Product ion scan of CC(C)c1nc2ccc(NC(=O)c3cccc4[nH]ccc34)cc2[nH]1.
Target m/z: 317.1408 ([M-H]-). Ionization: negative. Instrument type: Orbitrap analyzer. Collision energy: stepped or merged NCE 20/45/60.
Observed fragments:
116.050[36] C8H6N-, 131.049[4] C7H5N3-, 158.072[4] C9H8N3-, 159.080[3] C9H9N3-, 173.096[7] C10H11N3-, 174.103[42] C10H12N3-, 200.083[14] C11H10N3O-, 301.109[4] C18H13N4O-, 317.141[100] C19H17N4O-
